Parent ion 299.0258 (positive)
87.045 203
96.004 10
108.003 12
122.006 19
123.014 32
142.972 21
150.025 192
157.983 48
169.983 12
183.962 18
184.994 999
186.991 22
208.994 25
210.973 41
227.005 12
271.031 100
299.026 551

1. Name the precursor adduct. [M+H]+
2. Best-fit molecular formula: C12H11ClN2O3S
3. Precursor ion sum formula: C12H12ClN2O3S+
4. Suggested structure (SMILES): O=C(Nc1nc2cc(Cl)ccc2s1)C1COCCO1
5. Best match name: N-(5-chloro-1,3-benzothiazol-2-yl)-1,4-dioxane-2-carboxamide
6. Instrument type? Bruker timsTOF Pro 2
7. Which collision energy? stepped 20/40/60 eV
8. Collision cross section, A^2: 166.5
